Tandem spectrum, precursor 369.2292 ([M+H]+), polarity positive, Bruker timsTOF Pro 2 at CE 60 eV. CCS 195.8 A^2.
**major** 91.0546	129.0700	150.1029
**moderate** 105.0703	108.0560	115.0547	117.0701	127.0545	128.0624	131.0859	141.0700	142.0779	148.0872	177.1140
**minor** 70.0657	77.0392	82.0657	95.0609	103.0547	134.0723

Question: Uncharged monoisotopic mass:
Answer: 368.2212
Question: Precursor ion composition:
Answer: C21H29N4O2+
Question: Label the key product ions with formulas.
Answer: 150.1029 C8H12N3+; 129.0700 C10H9+; 128.0624 C10H8+; 108.0560 C5H6N3+; 91.0546 C7H7+
Question: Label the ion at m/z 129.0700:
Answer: C10H9+
Question: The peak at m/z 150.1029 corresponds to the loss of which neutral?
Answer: C13H17NO2
Question: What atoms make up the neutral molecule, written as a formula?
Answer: C21H28N4O2
Question: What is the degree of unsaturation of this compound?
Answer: 10
Question: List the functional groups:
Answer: lactam, secondary amine, benzene ring, pyrazole
Question: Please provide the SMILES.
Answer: Cn1cc(N2CCCC(NCC3(c4ccccc4)CCOCC3)C2=O)cn1
